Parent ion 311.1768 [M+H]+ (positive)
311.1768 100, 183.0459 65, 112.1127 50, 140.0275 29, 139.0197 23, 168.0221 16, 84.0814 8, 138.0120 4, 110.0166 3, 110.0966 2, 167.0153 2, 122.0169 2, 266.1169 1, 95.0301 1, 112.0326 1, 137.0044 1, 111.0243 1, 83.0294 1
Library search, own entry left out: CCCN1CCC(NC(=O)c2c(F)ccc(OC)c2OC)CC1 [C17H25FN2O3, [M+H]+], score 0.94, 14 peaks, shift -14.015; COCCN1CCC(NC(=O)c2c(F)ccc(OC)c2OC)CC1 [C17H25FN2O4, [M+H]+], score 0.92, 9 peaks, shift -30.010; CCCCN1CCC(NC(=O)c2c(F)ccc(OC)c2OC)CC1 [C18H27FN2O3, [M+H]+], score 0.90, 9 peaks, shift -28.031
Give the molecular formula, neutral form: C16H23FN2O3
Note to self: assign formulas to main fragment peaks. 183.0459 C9H8FO3+; 140.0275 C7H5FO2+; 139.0197 C7H4FO2+; 138.0120 C7H3FO2+; 112.1127 C7H14N+; 84.0814 C5H10N+
Common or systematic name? N-(1-ethylpiperidin-4-yl)-6-fluoro-2,3-dimethoxybenzamide
Annotated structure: CCN1CCC(NC(=O)c2c(F)ccc(OC)c2OC)CC1
Which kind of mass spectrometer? Bruker timsTOF Pro 2
Energy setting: 20/40/60 eV combined
Collision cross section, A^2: 170.0
